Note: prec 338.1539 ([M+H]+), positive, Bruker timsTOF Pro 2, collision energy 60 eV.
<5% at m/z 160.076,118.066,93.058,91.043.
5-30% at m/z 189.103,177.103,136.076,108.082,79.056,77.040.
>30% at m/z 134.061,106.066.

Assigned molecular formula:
C16H23N3O3S
Formula, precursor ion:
C16H24N3O3S+
Can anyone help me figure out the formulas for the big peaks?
136.076 C8H10NO+; 134.061 C8H8NO+; 106.066 C7H8N+; 79.056 C6H7+; 77.040 C6H5+
Canonical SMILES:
Cc1ccc(C(=O)N2CCN(C3CCS(=O)(=O)C3)CC2)c(C)n1
